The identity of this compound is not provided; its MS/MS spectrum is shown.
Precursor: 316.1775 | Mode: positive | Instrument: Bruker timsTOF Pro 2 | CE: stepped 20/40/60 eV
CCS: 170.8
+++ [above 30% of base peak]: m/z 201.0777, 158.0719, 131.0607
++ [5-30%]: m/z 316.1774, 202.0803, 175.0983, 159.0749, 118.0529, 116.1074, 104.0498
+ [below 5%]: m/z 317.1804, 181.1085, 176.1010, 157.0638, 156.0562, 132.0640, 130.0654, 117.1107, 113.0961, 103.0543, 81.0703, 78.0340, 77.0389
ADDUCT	[M+H]+
FRAGMENTS	201.0777 C10H9N4O+; 158.0719 C9H8N3+; 116.1074 C6H14NO+
FORMULA	C16H21N5O2
GROUPS	urea; pyridine; pyrazole
SMILES	c1cnc(-n2cccn2)c(CNC(=O)NCC2CCCOC2)c1
